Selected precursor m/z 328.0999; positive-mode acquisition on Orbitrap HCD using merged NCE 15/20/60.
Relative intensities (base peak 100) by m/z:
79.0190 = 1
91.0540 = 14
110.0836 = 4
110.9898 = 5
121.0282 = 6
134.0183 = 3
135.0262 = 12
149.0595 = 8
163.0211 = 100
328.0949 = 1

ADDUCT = [M+H]+
FRAGMENTS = 163.0211 C9H7OS+; 149.0595 C9H9O2+; 135.0262 C8H7S+; 121.0282 C7H5O2+; 91.0540 C7H7+
FORMULA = C18H17NO3S
RDBE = 11
SMILES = CCOc1ccc(C(=O)NCc2ccc(-c3ccsc3)o2)cc1
